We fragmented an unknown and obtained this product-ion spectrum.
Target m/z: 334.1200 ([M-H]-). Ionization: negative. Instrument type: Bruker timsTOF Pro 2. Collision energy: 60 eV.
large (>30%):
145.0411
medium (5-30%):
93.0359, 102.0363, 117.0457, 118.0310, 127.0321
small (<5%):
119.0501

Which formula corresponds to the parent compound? C19H17N3O3. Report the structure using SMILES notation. CC1(NC(=O)c2n[nH]c(=O)c3ccccc23)CCOc2ccccc21. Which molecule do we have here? N-(4-methyl-3,4-dihydro-2H-1-benzopyran-4-yl)-4-oxo-3,4-dihydrophthalazine-1-carboxamide.
